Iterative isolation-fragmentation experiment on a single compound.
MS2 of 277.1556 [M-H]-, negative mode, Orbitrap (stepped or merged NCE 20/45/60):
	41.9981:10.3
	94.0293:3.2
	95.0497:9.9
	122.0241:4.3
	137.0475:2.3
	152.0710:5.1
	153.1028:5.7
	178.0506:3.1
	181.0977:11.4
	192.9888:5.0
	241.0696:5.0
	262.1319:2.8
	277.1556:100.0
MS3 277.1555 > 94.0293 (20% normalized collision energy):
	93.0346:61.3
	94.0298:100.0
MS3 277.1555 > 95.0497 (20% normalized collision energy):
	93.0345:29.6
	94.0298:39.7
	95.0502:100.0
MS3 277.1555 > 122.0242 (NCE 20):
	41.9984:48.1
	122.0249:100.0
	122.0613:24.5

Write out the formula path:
C15H21N2O3- -(C10H17NO2)-> C5H4NO-
C15H21N2O3- -(C9H14N2O2)-> C6H7O-
C15H21N2O3- -(C9H17NO)-> C6H4NO2-
- What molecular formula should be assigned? C15H22N2O3
- Which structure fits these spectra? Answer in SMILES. Cc1coc(C)c1C(=O)NCC(=O)NC1CCCCC1
- Which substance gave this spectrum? N-cyclohexyl-2-[(2,4-dimethylfuran-3-yl)formamido]acetamide
